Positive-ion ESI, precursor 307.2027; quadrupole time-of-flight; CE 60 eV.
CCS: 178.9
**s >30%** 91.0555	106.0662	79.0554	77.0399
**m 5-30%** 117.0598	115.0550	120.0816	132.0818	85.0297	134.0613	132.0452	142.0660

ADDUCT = [M+H]+
PRECURSOR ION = C17H27N2O3+
FORMULA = C17H26N2O3
RDBE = 6
SMILES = O1C(C)CN(Cc2cccc(NC(=O)CCOC)c2)CC1C
